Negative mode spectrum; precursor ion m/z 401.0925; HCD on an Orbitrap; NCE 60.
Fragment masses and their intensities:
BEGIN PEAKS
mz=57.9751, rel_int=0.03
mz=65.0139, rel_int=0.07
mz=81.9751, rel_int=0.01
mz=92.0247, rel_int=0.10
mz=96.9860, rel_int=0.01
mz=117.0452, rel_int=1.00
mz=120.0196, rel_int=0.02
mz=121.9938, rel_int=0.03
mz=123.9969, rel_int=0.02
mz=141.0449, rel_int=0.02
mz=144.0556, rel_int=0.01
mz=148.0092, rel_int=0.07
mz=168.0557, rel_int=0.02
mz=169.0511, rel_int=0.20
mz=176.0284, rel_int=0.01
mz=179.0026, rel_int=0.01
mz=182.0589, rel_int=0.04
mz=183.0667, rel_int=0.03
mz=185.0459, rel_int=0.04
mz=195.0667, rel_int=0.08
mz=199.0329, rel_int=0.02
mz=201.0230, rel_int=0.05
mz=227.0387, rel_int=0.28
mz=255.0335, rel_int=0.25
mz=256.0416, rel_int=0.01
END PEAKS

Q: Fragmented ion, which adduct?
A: [M-H]-
Q: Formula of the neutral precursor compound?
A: C19H14N8OS
Q: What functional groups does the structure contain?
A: thioether; benzene ring; pyrimidine
Q: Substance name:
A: 2-phenyl-5-{[(1-phenyl-1H-tetrazol-5-yl)sulfanyl]methyl}[1,2,4]triazolo[1,5-a]pyrimidin-7(4H)-one
Q: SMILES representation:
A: O=c1cc(CSc2nnnn2-c2ccccc2)nc2nc(-c3ccccc3)[nH]n12
